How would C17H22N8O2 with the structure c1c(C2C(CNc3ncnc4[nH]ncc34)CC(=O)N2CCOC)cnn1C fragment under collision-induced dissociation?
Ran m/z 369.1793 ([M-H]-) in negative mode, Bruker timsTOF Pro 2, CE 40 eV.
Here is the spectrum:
major: 133.0393 [C7H5N2O-] 134.0471 [C5H4N5-] 369.1808 [C17H21N8O2-]
moderate: 92.0260 118.0279 132.0307 [C5H2N5-]
minor: 107.0354 120.0442 [C7H6NO-] 146.0469 [C6H4N5-] 147.0519 147.0578 [C8H7N2O-] 148.0637 [C6H6N5-]
CCS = 185.2
